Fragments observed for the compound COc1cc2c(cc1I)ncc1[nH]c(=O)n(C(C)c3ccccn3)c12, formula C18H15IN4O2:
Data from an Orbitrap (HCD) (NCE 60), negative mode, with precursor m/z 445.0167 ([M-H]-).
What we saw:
-----
126.9044;100 I-
323.9274;44 C10H3IN3O2-
324.9355;3 C10H4IN3O2-
338.9509;10 C11H6IN3O2-
-----
